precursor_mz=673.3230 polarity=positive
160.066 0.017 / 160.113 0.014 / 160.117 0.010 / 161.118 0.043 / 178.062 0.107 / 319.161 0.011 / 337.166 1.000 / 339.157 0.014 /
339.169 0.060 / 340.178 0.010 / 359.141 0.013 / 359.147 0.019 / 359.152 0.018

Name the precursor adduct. [2M+H]+
Best-fit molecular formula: C19H20N4O2
Determine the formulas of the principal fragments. 337.166 C19H21N4O2+
Assigned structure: Cc1nc2c(C(=O)N3CCC(CO)(c4ccccc4)C3)ccnc2[nH]1
Which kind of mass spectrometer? Bruker timsTOF Pro 2
Which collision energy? 40 eV
Collision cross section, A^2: 257.7
